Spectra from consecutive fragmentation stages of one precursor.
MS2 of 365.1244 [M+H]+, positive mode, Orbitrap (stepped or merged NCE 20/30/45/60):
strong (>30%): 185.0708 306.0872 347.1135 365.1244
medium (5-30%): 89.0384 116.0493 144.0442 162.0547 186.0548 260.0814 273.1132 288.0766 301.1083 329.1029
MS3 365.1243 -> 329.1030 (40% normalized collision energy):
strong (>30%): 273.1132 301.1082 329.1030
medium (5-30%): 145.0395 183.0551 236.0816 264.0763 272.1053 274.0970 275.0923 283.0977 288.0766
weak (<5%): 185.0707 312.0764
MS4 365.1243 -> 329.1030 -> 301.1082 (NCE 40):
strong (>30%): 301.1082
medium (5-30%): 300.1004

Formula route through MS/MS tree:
C19H17N4O4+ -(H4O2)-> C19H13N4O2+ -(CO)-> C18H13N4O+
1. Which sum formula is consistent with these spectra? C19H16N4O4
2. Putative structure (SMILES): Cc1cc(Nc2ccccc2C(=O)O)nc(Nc2cccc(C(=O)O)c2)n1
